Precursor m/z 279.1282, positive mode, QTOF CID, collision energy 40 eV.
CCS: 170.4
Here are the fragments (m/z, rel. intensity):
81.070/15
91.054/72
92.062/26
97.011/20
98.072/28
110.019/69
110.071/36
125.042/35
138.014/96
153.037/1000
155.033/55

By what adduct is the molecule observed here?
[M+H]+
Monoisotopic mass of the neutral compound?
278.1201
Which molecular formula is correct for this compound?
C13H18N4OS
Inferred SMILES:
CCc1sc(C(=O)NCc2nnc(C)n2C)cc1C
So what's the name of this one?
N-[(4,5-dimethyl-4H-1,2,4-triazol-3-yl)methyl]-5-ethyl-4-methylthiophene-2-carboxamide
